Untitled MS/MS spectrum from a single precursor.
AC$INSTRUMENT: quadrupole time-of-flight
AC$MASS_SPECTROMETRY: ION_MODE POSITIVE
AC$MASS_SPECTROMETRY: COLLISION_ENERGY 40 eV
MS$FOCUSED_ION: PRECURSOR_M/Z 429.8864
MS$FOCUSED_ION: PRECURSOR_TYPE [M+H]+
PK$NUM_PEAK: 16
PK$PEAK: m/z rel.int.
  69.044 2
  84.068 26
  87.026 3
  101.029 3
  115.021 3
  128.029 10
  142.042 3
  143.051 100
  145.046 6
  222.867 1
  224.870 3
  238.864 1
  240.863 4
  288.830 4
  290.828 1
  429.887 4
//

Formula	C11H10BrCl2N3O2S2
Smiles	CC(C)c1nnc(NS(=O)(=O)c2cc(Br)c(Cl)cc2Cl)s1
